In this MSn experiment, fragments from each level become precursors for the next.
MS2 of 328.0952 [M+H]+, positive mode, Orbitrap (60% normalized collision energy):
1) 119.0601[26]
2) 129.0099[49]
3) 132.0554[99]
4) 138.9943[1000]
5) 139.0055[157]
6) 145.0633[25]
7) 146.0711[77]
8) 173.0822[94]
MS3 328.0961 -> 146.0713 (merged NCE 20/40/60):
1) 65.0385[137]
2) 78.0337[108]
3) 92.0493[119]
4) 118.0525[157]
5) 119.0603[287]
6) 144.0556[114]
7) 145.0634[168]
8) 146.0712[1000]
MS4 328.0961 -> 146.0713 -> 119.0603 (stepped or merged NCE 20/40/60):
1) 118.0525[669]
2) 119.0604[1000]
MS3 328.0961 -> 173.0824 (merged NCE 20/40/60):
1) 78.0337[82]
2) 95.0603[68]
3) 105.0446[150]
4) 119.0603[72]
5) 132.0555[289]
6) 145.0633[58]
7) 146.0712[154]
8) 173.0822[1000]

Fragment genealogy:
C16H15ClN5O+ -(C7H6ClNO)-> C9H9N4+
formula: C16H14ClN5O
smiles: Cn1cc(-c2nccnc2CNC(=O)c2ccccc2Cl)cn1
